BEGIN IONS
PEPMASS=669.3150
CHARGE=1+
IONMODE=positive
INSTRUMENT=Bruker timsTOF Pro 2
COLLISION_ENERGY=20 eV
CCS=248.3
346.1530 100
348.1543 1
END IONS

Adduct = [2M+Na]+
Formula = C19H21N3O2
Precursor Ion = C38H42N6NaO4+
